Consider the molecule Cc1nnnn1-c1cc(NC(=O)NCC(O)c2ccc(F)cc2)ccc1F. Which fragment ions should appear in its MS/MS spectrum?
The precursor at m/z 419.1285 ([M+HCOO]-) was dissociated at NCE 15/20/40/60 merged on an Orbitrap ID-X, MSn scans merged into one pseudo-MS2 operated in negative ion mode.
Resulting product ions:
+++ (over 30%): 180.046 [C9H7FNO2-], 41.998 [CNO-], 373.123 [C17H15F2N6O2-], 152.052 [C8H7FNO-]
++ (5 to 30%): 192.069 [C8H7FN5-], 95.030 [C6H4F-], 144.057 [C8H6N3-]
+ (up to 5%): 75.024 [C6H3-]
